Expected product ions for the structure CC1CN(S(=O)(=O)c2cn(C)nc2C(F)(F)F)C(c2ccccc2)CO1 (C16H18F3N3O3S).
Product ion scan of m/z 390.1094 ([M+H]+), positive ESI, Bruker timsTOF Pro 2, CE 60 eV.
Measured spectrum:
strong (>30%): 149.0323 170.0022 212.9945
medium (5-30%): 91.0540 103.0535 106.0021 146.0291 149.0400 150.0416 165.0274 169.0779 190.0089
